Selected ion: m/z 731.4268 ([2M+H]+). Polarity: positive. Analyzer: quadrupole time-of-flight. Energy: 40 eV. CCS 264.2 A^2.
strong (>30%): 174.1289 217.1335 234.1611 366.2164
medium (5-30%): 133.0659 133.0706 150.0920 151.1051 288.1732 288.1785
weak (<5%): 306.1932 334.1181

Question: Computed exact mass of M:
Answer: 365.2103
Question: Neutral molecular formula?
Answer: C22H27N3O2
Question: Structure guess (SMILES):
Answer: CC(NC(=O)NC1c2ccccc2CC1O)c1cccc(N2CCCC2)c1
